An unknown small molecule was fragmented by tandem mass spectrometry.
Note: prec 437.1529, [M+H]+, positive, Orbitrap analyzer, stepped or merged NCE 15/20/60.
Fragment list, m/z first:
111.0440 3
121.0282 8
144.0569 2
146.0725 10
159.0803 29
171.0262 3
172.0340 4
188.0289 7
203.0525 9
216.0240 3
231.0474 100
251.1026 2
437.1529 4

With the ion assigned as [M+H]+, the free molecule has mass 437.1529 - 1.0073 = 436.1456.
Formula: C24H24N2O4S, -0.1 ppm, RDBE 14 (one of 124 candidates at 5 ppm).
Observed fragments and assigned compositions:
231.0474 C13H11O2S+, loss of C11H14N2O2
203.0525 C12H11OS+, loss of C12H14N2O3
159.0803 C11H11O+, loss of C13H14N2O3S
146.0725 C10H10O+, loss of C14H15N2O3S
121.0282 C7H5O2+, loss of C17H20N2O2S
Matched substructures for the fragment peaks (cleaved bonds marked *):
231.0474 *C(=O)c1cc(-c2ccc(OC)cc2)c(C)s1
203.0525 *c1cc(-c2ccc(OC)cc2)c(C)s1
121.0282 *C(=O)c1cccc(O)c1
Solution: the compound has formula C24H24N2O4S and SMILES COc1ccc(-c2cc(C(=O)N3CCN(C(=O)c4cccc(O)c4)CC3)sc2C)cc1.
